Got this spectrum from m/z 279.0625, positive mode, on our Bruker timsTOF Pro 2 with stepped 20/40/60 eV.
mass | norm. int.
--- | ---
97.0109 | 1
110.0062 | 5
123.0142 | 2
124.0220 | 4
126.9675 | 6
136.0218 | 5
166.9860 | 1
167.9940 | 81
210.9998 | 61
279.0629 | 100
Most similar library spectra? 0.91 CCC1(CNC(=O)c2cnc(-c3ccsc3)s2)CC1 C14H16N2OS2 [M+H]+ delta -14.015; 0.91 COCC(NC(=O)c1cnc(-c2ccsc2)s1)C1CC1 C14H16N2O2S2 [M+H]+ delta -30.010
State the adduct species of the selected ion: [M+H]+
What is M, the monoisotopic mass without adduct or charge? 278.0548
Possible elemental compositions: C13H14N2OS2 (+1.7 ppm), C8H7ClN10 (+3.1 ppm), C9H15Cl2F3N2 (-4.4 ppm), C8H6F4N6O (+4.7 ppm), C8H14F4N2S2 (+6.4 ppm); 56 CHNOPSFCl formulas within 10 ppm
What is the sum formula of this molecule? C13H14N2OS2
Which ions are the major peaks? 210.9998 C8H7N2OS2+; 167.9940 C7H6NS2+
Annotated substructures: amide; thiophene; thiazole
Please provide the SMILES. CC(NC(=O)c1cnc(-c2ccsc2)s1)C1CC1
